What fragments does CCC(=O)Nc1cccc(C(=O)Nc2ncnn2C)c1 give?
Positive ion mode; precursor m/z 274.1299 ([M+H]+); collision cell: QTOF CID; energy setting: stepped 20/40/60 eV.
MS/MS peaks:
dominant (30-100%): [176.0713 [C10H10NO2+] 274.1305 [C13H16N5O2+]]
intermediate (5-30%): [92.0502 [C6H6N+] 120.0813 [C8H10N+] 148.0762 [C9H10NO+] 256.1199 [C13H14N5O+]]
minor (0-5%): [103.0547 133.0527]
